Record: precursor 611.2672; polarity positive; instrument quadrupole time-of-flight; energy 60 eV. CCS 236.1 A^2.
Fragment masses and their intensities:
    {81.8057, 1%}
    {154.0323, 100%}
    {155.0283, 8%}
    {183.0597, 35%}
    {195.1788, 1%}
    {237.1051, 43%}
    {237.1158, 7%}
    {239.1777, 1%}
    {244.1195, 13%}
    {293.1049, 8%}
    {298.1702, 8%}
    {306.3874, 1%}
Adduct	[2M+H]+
Neutral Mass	305.1310
Precursor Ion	C28H39N10O2S2+
Fragments	237.1051 C12H17N2OS+; 183.0597 C8H11N2OS+; 155.0283 C6H7N2OS+; 154.0323 C7H8NOS+
Formula	C14H19N5OS
Rdbe	8
Groups	amide, piperidine, thiazole
Smiles	CC(C)c1nc(C(=O)N2CCCC(n3cncn3)C2)cs1
Name	1-[2-(propan-2-yl)-1,3-thiazole-4-carbonyl]-3-(1H-1,2,4-triazol-1-yl)piperidine
